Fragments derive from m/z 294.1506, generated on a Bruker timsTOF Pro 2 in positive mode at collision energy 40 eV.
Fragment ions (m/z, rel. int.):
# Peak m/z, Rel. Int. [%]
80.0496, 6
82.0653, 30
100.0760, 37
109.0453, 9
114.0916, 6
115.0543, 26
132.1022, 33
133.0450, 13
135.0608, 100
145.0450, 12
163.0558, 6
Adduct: [M+H]+
Formula: C16H20FNO3
Smiles: c1(F)ccccc1C=CCC(=O)N1CC(OC)CC1CO
